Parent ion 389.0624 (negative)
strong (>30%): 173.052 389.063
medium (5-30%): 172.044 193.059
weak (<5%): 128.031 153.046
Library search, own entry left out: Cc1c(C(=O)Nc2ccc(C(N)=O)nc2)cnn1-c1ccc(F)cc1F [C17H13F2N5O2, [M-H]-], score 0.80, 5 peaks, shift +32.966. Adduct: [M-H]-. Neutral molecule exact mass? 390.0695. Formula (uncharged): C18H13ClF2N4O2. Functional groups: amide; benzene ring; pyrazole; aryl fluoride; aryl chloride. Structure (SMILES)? n1c(C(=O)Nc2ccc(C(N)=O)c(Cl)c2)cc(C)n1-c1ccc(F)cc1F. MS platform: Bruker timsTOF Pro 2. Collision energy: stepped 20/40/60 eV. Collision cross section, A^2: 197.3.
